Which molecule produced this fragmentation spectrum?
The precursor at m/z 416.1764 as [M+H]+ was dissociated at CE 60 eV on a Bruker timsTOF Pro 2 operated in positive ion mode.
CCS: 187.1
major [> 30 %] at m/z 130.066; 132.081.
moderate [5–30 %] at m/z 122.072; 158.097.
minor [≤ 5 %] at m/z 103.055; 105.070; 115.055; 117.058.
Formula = C20H25N5O3S
Smiles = CCS(=O)(=O)N1Cc2ccccc2CC1C(=O)N1CCN(c2ncccn2)CC1
